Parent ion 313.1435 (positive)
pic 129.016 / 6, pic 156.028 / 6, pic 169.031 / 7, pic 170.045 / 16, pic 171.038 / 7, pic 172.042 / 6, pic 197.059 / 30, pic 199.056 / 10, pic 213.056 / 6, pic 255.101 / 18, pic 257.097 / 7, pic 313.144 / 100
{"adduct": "[M+H]+", "candidate_formulas": "C11H22ClFN4O3 (-0.7 ppm), C14H21ClN4O2 (+2.9 ppm), C10H25N4O3PS (-7.3 ppm); 40 CHNOPSFCl formulas within 10 ppm", "formula": "C14H21ClN4O2", "precursor_ion": "C14H22ClN4O2+", "fragments": "170.045 C7H9ClN3+", "groups": "morpholine; pyrimidine; aryl chloride", "smiles": "c1(N2CCOCC2C)nc(N2CCOCC2C)ncc1Cl", "instrument": "Bruker timsTOF Pro 2", "collision_energy": "20/40/60 eV combined", "ccs": "173.3"}
